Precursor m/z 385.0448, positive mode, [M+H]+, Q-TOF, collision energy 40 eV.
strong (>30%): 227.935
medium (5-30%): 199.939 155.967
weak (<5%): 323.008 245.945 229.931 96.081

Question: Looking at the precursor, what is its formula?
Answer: C16H18ClN2O3S2+
Question: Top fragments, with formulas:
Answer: 227.935 C8H3ClNOS2+, 199.939 C7H3ClNS2+
Question: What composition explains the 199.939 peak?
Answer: C7H3ClNS2+
Question: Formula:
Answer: C16H17ClN2O3S2
Question: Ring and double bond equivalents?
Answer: 9
Question: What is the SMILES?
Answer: O=C(O)CCC1CCCN(C(=O)c2csc(-c3ccc(Cl)s3)n2)C1
